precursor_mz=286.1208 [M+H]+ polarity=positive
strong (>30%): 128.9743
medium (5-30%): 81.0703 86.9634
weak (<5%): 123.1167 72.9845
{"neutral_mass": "285.1132", "formula": "C14H20ClNO3", "fragments": "128.9743 C5H2ClO2+; 81.0703 C6H9+", "smiles": "Clc1occc1C(=O)N1CCCC1(CO)CC(C)C", "instrument": "Bruker timsTOF Pro 2", "collision_energy": "40 eV", "ccs": "161.3"}
